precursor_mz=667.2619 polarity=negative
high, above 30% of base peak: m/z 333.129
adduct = [2M-H]-
neutral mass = 334.1351
formula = C17H22N2O3S
instrument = Bruker timsTOF Pro 2
collision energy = 20 eV
ccs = 249.2
